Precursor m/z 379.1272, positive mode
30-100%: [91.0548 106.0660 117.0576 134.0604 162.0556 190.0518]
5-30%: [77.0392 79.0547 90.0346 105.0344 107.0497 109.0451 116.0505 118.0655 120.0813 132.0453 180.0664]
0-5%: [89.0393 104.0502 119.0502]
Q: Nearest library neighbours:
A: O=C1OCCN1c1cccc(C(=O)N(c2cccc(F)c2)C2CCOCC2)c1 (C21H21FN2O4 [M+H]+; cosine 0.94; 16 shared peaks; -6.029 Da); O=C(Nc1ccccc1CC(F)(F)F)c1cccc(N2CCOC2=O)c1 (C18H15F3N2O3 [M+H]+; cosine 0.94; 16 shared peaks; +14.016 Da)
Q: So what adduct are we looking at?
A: [M+H]+
Q: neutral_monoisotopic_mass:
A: 378.1191
Q: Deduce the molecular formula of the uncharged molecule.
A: C19H17F3N2O3
Q: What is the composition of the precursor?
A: C19H18F3N2O3+
Q: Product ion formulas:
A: 190.0518 C10H8NO3+, 134.0604 C8H8NO+, 120.0813 C8H10N+, 118.0655 C8H8N+, 117.0576 C8H7N+, 107.0497 C7H7O+, 91.0548 C7H7+, 79.0547 C6H7+
Q: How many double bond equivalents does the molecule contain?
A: 11
Q: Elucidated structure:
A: c1(NC(=O)c2cccc(N3CCOC3=O)c2)ccccc1CCC(F)(F)F
Q: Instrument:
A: Bruker timsTOF Pro 2
Q: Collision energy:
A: 60 eV
Q: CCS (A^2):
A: 191.3
